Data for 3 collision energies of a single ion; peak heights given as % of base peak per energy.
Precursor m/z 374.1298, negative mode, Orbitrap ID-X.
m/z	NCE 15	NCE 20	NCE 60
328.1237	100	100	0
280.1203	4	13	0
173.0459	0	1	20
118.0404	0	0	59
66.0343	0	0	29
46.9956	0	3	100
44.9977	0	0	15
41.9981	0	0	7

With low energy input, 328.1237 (C16H18N5OS-) is the prominent product ion; with high energy input, 46.9956 (CH3S-) is.
How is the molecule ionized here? [M+HCOO]-
What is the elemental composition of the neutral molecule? C16H19N5OS
Top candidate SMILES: CSCCC(C(=O)NCc1nnc2ccccn12)n1cccc1
Identity: 4-(methylsulfanyl)-2-(1H-pyrrol-1-yl)-N-([1,2,4]triazolo[4,3-a]pyridin-3-ylmethyl)butanamide
